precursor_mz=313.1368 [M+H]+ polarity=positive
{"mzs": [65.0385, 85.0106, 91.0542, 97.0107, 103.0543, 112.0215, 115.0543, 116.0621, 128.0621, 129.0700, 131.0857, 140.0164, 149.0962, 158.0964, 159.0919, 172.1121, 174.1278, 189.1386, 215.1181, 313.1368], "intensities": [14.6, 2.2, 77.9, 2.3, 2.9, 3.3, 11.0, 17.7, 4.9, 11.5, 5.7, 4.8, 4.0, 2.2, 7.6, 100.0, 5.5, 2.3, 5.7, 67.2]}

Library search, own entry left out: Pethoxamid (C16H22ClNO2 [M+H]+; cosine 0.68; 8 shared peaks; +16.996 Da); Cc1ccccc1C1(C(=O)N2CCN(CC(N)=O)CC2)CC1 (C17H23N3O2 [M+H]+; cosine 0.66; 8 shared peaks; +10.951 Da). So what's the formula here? C18H20N2OS. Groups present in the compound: amide; benzene ring; thiophene. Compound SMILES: CC(=NNC(=O)Cc1cccs1)c1ccc2c(c1)CCCC2. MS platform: Orbitrap ID-X, MSn scans merged into one pseudo-MS2. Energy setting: merged NCE 20/30/40/60.
